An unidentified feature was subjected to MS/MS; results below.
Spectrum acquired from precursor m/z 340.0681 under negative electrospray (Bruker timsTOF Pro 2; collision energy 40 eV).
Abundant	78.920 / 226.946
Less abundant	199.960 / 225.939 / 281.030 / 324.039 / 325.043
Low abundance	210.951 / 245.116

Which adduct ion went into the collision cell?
[M-H]-
Determine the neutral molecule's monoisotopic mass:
341.0739
What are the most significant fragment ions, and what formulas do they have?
325.043 C13H16BrN3O2-; 324.039 C13H15BrN3O2-; 281.030 C12H14BrN2O-; 226.946 C7H4BrN2O2-; 225.939 C7H3BrN2O2-; 199.960 C6H5BrN2O-; 78.920 Br-
Any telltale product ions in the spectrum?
78.920 = bromide
MolecularFormula:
C14H20BrN3O2
Hydrogen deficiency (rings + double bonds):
6
Propose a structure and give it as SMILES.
CCC1CCCN1C(=O)Nc1cnc(OC)c(Br)c1C
